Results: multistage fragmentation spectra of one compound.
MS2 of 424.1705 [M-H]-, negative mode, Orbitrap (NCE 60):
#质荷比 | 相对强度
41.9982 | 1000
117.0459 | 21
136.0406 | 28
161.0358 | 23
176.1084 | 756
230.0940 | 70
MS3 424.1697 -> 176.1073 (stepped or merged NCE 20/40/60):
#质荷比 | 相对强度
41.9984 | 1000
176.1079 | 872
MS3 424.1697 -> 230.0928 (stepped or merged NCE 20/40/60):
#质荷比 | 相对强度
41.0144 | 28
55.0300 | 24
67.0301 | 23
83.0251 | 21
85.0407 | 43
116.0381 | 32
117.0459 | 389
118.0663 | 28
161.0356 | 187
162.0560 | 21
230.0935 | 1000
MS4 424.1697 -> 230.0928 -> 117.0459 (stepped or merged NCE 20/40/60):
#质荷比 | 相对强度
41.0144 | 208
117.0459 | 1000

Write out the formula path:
C23H26N3O3S- -(C12H12N2O2S)-> C11H14NO-
Formula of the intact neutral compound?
C23H27N3O3S
What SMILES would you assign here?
c1cc(C(=O)NC(=S)Nc2ccccc2C(=O)N2CCOCC2)ccc1C(C)(C)C
